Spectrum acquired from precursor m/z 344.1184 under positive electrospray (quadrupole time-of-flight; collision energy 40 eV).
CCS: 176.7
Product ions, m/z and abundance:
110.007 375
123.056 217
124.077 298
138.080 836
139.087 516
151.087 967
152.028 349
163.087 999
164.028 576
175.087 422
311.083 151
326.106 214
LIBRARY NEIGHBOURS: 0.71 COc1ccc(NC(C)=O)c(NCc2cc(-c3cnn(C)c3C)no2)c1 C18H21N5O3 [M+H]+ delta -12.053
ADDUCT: [M+H]+
FORMULA: C16H17N5O2S
FRAGMENTS: 326.106 C16H16N5OS+; 175.087 C10H11N2O+; 164.028 C7H6N3S+; 163.087 C9H11N2O+; 152.028 C6H6N3S+; 151.087 C8H11N2O+; 139.087 C7H11N2O+; 124.077 C7H10NO+
SMILES: COc1ccc(NC(C)=O)c(NCc2nc(-c3cccs3)n[nH]2)c1
